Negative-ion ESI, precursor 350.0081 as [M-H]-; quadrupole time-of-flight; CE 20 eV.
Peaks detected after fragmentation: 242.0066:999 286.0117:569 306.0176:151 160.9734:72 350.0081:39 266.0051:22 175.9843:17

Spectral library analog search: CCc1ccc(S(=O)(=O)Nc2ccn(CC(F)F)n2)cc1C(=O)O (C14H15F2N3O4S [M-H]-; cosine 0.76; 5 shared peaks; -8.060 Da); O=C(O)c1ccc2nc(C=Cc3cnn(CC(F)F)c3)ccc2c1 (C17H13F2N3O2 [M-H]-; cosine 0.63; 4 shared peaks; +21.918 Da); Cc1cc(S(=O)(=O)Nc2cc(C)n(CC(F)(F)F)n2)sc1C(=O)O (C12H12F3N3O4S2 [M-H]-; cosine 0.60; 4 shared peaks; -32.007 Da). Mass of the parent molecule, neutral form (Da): 351.0159. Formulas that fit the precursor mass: C11H11F2N3O4S2 (-1.5 ppm), C11H15Cl2N5S2 (+2.2 ppm), C8H15ClFN3O5S2 (+8.0 ppm), C11H12Cl2FN5OS (+8.6 ppm); 126 CHNOPSFCl formulas within 10 ppm. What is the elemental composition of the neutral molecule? C11H11F2N3O4S2. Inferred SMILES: Cc1sc(C(=O)O)cc1S(=O)(=O)Nc1ccn(CC(F)F)n1.
